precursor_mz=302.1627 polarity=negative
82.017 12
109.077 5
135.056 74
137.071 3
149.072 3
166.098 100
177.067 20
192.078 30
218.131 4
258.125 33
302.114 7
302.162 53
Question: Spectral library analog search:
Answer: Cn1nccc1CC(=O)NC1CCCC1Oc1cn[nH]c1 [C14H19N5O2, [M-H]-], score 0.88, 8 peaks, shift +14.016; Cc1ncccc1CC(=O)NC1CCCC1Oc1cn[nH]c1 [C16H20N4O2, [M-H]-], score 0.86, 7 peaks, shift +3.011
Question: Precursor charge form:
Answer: [M-H]-
Question: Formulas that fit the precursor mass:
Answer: C15H21N5O2 (+1.5 ppm), C12H25ClF3N3 (+3.5 ppm), C13H26N3O3P (-4.0 ppm), C14H25NO6 (+5.9 ppm), C9H23F2N5O4 (-6.1 ppm); 14 CHNOPSFCl formulas within 10 ppm
Question: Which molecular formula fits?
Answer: C15H21N5O2
Question: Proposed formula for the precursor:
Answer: C15H20N5O2-
Question: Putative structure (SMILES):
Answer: Cc1cc(CC(=O)NC2CCCC2Oc2cn[nH]c2)n(C)n1
Question: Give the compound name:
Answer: 2-(1,3-dimethyl-1H-pyrazol-5-yl)-N-[(1S,2R)-2-(1H-pyrazol-4-yloxy)cyclopentyl]acetamide
Question: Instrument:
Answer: Bruker timsTOF Pro 2
Question: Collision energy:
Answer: 20 eV
Question: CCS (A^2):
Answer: 175.2
